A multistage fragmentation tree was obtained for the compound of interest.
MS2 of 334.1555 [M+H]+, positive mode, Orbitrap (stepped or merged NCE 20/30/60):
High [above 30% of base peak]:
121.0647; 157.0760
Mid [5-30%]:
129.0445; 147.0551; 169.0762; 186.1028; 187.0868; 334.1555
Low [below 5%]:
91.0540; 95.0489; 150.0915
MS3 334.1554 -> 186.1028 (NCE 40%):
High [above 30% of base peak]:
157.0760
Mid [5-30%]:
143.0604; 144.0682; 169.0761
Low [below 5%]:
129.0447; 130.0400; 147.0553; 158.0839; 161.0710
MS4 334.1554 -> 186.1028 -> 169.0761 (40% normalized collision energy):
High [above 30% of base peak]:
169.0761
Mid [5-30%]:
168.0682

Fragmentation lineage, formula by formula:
C20H20N3O2+ -(C9H8O2)-> C11H12N3+ -(H3N)-> C11H9N2+
- Provide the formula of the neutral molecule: C20H19N3O2
- Predicted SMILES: COc1ccc(CC(=O)N2CC(c3cnc4ccccc4n3)C2)cc1
